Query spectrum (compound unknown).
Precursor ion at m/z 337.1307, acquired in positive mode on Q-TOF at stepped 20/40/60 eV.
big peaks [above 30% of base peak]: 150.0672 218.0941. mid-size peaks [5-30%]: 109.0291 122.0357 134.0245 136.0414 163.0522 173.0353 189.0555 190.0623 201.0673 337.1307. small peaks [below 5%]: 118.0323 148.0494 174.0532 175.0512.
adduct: [M+H]+
formula: C18H16N4O3
smiles: CCn1cc(NC(=O)c2occc2COc2cccc(C#N)c2)cn1
